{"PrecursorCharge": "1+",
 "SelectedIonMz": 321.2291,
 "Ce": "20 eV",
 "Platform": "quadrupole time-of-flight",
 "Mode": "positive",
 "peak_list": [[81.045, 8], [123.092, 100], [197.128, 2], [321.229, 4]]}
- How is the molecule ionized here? [M+H]+
- Determine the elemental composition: C17H28N4O2
- Any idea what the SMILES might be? CC(C)n1cc(CN2CCCN(C(=O)C3CCOC3)CC2)cn1
